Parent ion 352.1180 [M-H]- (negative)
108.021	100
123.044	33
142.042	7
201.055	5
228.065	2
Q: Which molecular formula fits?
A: C20H19NO5
Q: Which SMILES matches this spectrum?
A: COC(=O)c1ccc(C(=O)NCC#CCOc2ccccc2OC)cc1
Q: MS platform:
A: Orbitrap ID-X, MSn scans merged into one pseudo-MS2
Q: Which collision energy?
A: stepped or merged NCE 15/20/40/60
